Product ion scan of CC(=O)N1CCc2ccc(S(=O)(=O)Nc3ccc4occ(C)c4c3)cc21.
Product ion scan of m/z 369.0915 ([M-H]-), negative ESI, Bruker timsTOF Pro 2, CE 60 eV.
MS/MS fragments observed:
115.042 (2), 116.050 (5, C8H6N-), 117.058 (30), 132.045 (2, C8H6NO-), 134.060 (3, C8H8NO-), 144.045 (7, C9H6NO-), 145.052 (6), 146.061 (100, C9H8NO-), 180.011 (2, C8H6NO2S-), 181.020 (3, C8H7NO2S-), 261.104 (23), 263.119 (2), 270.060 (7, C15H12NO2S-), 325.066 (9, C17H13N2O3S-)
CCS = 187.3
